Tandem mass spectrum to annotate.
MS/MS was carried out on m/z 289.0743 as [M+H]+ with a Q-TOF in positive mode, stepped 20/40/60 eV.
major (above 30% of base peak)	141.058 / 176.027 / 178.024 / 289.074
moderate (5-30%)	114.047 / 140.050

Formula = C15H13ClN2O2
Smiles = CC1CC(=O)N(Cc2ccc(Cl)c3cccnc23)C1=O
